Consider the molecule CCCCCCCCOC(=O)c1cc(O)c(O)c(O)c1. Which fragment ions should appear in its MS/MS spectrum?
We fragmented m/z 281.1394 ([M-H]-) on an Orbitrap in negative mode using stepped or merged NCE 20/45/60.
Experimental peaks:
281.1382[100][C15H21O5-] 124.0161[62][C6H4O3-] 125.0240[19][C6H5O3-] 169.0138[9][C7H5O5-] 78.0107[6][C5H2O-] 168.0059[3][C7H4O5-] 123.0084[2][C6H3O3-] 140.0111[2][C6H4O4-]
